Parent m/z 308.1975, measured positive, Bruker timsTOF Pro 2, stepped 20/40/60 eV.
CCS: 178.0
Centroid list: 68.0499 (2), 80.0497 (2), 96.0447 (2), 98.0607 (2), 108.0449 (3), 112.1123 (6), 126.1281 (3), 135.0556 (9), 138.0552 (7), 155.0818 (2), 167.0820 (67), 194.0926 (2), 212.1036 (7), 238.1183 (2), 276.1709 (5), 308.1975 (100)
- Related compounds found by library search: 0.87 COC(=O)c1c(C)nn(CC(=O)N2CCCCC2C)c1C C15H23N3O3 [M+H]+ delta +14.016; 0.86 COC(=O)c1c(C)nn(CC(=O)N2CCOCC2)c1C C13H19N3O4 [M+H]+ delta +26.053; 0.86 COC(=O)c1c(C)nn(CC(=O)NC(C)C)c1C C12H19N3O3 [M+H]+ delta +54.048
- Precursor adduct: [M+H]+
- what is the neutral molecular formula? C16H25N3O3
- What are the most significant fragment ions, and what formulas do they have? 212.1036 C9H14N3O3+; 167.0820 C8H11N2O2+; 135.0556 C7H7N2O+
- What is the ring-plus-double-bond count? 6
- Structure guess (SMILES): COC(=O)c1c(C)nn(CC(=O)N2C(C)CCCC2C)c1C
